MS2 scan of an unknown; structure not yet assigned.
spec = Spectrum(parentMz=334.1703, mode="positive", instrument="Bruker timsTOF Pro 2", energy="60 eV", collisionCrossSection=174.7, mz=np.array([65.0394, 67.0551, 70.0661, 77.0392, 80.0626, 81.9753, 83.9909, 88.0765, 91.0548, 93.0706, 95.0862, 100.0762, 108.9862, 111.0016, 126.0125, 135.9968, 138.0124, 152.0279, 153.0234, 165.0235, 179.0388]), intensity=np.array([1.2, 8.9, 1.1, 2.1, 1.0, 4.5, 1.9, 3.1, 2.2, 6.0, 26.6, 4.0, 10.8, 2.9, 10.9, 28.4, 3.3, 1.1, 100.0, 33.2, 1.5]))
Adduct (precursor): [M+H]+
Which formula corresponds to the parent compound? C16H23N5OS
Output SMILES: c1nc(NCC2CCCCC2N2CCOCC2)c2ncsc2n1
